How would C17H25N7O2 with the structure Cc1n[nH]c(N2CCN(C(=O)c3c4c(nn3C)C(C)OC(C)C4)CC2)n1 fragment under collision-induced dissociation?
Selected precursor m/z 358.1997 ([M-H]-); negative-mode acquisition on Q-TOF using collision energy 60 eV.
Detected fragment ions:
m/z 67.0289:3% C3H3N2-,82.0405:4% C3H4N3-,97.0510:11% C3H5N4-,121.0777:2% C7H9N2-,123.0308:6%,123.0676:100% C5H7N4-
